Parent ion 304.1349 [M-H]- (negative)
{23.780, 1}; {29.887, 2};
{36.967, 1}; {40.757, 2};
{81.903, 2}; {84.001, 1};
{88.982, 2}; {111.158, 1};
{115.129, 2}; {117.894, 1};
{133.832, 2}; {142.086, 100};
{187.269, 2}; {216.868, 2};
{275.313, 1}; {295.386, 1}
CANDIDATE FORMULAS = C11H21FN5O2P (+1.6 ppm), C17H20FNO3 (-1.8 ppm), C12H23N3O4S (+4.1 ppm), C12H23F4NOS (-4.8 ppm), C9H19N7O5 (-8.5 ppm); 30 CHNOPSFCl formulas within 10 ppm
FORMULA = C17H20FNO3
FRAGMENTS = 142.086 C7H12NO2-
GROUPS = carboxylic acid; amide; benzene ring; piperidine; aryl fluoride
SMILES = CC1CN(C(=O)CC=Cc2ccc(F)cc2)CCC1C(=O)O
NAME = 1-[4-(4-fluorophenyl)but-3-enoyl]-3-methylpiperidine-4-carboxylic acid
INSTRUMENT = Bruker timsTOF Pro 2
COLLISION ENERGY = 20/40/60 eV combined
CCS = 193.6
